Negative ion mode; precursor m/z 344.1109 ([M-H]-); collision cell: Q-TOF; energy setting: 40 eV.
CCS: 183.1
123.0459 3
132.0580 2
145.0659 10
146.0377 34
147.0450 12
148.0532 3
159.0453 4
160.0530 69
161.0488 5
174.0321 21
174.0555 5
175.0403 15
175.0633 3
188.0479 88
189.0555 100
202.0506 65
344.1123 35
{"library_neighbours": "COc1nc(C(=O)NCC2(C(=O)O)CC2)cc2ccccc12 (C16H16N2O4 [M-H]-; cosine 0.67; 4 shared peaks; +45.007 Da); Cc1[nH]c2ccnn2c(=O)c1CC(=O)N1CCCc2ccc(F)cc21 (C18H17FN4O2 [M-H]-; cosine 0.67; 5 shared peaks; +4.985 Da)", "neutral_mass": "345.1176", "formula": "C19H17F2NO3", "fragments": "189.0555 C11H9O3-, 188.0479 C11H8O3-, 160.0530 C10H8O2-", "smiles": "c1c(CNC(C)c2ccc(F)c(F)c2)c2ccc(O)c(C)c2oc1=O", "name": "4-({[1-(3,4-difluorophenyl)ethyl]amino}methyl)-7-hydroxy-8-methyl-2H-chromen-2-one"}
